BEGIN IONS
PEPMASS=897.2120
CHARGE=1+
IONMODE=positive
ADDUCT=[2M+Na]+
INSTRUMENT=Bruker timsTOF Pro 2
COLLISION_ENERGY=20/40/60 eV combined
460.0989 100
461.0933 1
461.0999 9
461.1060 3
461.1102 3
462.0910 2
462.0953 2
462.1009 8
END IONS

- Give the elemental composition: C20H19N7OS2
